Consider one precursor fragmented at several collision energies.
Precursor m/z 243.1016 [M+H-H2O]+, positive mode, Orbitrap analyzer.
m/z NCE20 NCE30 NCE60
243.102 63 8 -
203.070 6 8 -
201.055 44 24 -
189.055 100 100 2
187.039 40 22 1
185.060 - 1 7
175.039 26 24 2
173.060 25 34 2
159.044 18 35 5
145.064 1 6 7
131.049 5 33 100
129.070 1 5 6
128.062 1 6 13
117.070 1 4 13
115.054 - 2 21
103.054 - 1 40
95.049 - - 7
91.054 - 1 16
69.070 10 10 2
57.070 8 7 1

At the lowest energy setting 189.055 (C11H9O3+) is the base peak; at the highest, 131.049 (C9H7O+) is.
{"fragments": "201.055 C12H9O3+; 189.055 C11H9O3+; 187.039 C11H7O3+; 175.039 C10H7O3+; 173.060 C11H9O2+; 159.044 C10H7O2+; 131.049 C9H7O+; 117.070 C9H9+", "formula": "C15H16O4", "np_class": "Shikimates and Phenylpropanoids > Coumarins > Simple coumarins", "name": "Micromarin F", "smiles": "COc1ccc2ccc(=O)oc2c1CC=C(C)CO", "reported_from": "Micromelum minutum"}
